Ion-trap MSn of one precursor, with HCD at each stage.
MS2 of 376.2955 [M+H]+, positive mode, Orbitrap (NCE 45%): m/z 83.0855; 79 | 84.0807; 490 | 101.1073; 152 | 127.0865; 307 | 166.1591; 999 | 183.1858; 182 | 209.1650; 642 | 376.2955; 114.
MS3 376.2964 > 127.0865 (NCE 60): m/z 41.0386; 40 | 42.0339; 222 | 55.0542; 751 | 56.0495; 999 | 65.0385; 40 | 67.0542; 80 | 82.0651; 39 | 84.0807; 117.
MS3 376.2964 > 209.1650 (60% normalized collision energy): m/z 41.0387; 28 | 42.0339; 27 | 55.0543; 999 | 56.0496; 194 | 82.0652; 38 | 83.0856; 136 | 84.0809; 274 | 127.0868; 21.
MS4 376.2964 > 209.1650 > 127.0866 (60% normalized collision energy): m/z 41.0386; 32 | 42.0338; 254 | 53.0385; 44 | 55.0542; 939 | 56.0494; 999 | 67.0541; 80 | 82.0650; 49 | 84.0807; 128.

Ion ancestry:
C22H38N3O2+ -(C16H27NO)-> C6H11N2O+
C22H38N3O2+ -(C10H17NO)-> C12H21N2O+ -(C6H10)-> C6H11N2O+
Formula: C22H37N3O2
Smiles: O=C(NC1CCN(C2CCCCC2)CC1)NC1C2CCOC2C12CCCC2
